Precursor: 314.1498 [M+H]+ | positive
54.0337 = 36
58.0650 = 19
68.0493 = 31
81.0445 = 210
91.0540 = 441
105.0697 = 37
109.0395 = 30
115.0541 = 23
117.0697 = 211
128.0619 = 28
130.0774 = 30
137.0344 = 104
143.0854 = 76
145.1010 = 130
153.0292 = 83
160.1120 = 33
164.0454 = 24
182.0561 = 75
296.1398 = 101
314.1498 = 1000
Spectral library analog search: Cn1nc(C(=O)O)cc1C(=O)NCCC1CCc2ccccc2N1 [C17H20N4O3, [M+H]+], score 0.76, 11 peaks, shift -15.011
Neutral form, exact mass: 313.1426
Composition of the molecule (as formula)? C17H19N3O3
For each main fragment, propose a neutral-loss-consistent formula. 296.1398 C17H18N3O2+; 153.0292 C6H5N2O3+; 145.1010 C11H13+; 143.0854 C11H11+; 137.0344 C6H5N2O2+; 117.0697 C9H9+; 91.0540 C7H7+; 81.0445 C4H5N2+
Are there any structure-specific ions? 91.0540 = benzyl/tropylium
Enter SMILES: Cn1nc(C(=O)O)cc1C(=O)N1CCC(Cc2ccccc2)C1
Which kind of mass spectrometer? Orbitrap ID-X
Collision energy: merged NCE 20/60
